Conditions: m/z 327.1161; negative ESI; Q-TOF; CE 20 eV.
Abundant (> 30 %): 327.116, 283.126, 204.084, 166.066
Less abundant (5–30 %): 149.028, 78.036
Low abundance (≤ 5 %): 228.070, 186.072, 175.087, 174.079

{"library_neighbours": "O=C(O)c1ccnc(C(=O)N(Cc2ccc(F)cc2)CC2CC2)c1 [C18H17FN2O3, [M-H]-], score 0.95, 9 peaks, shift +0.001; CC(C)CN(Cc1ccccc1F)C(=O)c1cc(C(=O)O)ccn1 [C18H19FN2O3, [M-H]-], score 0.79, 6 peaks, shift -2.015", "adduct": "[M-H]-", "formula": "C18H17FN2O3", "smiles": "O=C(O)c1cc(C(=O)N(Cc2ccc(F)cc2)CC2CC2)ccn1"}
